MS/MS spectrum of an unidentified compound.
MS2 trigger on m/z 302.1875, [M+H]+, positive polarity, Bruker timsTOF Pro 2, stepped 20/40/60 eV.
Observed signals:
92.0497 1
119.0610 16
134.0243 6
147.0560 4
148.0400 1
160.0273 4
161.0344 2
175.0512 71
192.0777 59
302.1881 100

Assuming [M+H]+, what neutral mass results? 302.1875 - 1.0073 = 301.1802 Da.
10 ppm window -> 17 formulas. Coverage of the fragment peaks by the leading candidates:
C12H26F3N3S +0.9 ppm, 79%
C10H23N9S +1.7 ppm, 90%
C8H25FN7O2P +3.6 ppm, 79%
C17H23N3O2 +4.0 ppm, 99%
C14H27ClF3N +6.0 ppm, 47%
C17H23N3O2 accounts for the largest share of fragment intensity and is selected (+4.0 ppm, RDBE 8).
Taking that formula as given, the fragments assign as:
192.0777 C9H10N3O2+, loss of C8H14
175.0512 C9H7N2O2+, loss of C8H17N
160.0273 C8H4N2O2+, loss of C9H20N
147.0560 C8H7N2O+, loss of C9H17NO
134.0243 C7H4NO2+, loss of C10H20N2
119.0610 C7H7N2+, loss of C10H17NO2
Candidate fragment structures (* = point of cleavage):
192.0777 *NC(=O)c1occc1-c1cnn(C)c1
175.0512 *C(=O)c1occc1-c1cnn(C)c1
160.0273 *C(=O)c1occc1-c1cnn(*)c1
147.0560 *c1occc1-c1cnn(C)c1
Pretty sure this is Cn1cc(-c2ccoc2C(=O)NC2CCCCC2(C)C)cn1 - formula checks out as C17H23N3O2.
